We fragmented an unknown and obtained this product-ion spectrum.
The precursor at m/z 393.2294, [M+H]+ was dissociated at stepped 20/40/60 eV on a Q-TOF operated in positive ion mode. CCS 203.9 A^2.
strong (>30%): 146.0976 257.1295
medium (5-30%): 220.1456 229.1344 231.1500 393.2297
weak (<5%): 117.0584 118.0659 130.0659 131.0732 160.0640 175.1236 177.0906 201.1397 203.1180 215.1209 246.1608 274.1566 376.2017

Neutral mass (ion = [M+H]+): 393.2294 - 1.0073 = 392.2221 Da.
Of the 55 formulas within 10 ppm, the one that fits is C23H28N4O2 (+2.3 ppm, RDBE 12).
Can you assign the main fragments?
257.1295 C15H17N2O2+, loss of C8H12N2
246.1608 C14H20N3O+, loss of C9H9NO
231.1500 C14H19N2O+, loss of C9H10N2O
229.1344 C14H17N2O+, loss of C9H12N2O
220.1456 C12H18N3O+, loss of C11H11NO
146.0976 C10H12N+, loss of C13H17N3O2
131.0732 C9H9N+, loss of C14H20N3O2
Here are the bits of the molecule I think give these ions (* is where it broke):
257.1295 *C(=O)c1cc(N2CCCCC2)ccc1NC(=O)C(*)C
231.1500 *c1cc(N2CCCCC2)ccc1NC(=O)C(*)C
229.1344 *c1cc(N2CCCCC2)ccc1NC(=O)C(*)C
220.1456 *Nc1ccc(N2CCCCC2)cc1C(N)=O
Formula C23H28N4O2 - structure CC(C(=O)Nc1ccc(N2CCCCC2)cc1C(N)=O)N1CCc2ccccc21.
